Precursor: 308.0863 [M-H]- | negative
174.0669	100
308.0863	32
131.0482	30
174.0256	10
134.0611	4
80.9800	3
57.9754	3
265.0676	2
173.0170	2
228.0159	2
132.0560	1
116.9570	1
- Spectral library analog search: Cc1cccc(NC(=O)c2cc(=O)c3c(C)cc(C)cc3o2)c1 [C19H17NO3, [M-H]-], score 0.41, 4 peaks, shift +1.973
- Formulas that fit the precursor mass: C17H15N3OS (0.0 ppm), C11H20ClF4NS (-1.7 ppm), C15H17FNO3P (+1.8 ppm); 22 CHNOPSFCl formulas within 5 ppm
- Proposed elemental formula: C17H15N3OS
- Neutral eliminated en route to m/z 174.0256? C8H8NO
- Anyone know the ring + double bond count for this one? 12
- Which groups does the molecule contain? amide, aniline nitrogen, benzene ring, thiazole
- Candidate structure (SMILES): c1cc(NC(C)=O)ccc1Nc1nc(-c2ccccc2)cs1
- Which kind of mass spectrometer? Orbitrap ID-X
- Energy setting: stepped or merged NCE 20/45/60
